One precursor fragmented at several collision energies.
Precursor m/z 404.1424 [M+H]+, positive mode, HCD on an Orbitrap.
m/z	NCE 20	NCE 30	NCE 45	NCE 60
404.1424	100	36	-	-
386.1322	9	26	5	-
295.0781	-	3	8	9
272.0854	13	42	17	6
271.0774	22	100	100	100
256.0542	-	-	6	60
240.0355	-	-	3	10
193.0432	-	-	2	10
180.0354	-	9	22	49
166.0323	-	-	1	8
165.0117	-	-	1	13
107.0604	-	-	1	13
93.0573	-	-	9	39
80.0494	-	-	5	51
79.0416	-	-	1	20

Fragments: 386.1322 C23H20N3OS+; 272.0854 C14H14N3OS+; 256.0542 C13H10N3OS+; 240.0355 C13H8N2OS+; 193.0432 C9H9N2OS+; 180.0354 C8H8N2OS+; 107.0604 C6H7N2+; 93.0573 C6H7N+
Formula: C23H21N3O2S
Smiles: COc1ccc2nc(N(Cc3ccncc3)C(=O)CCc3ccccc3)sc2c1
